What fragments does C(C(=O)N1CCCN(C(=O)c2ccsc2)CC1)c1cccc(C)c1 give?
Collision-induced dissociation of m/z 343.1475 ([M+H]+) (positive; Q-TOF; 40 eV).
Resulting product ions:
mass	Relative intensity (%)	label
82.9945	3	C4H3S+
105.0700	27	C8H9+
110.9900	100	C5H3OS+
140.0163	2	C6H6NOS+
168.0481	20	C8H10NOS+
211.0904	11	C10H15N2OS+
CCS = 177.7
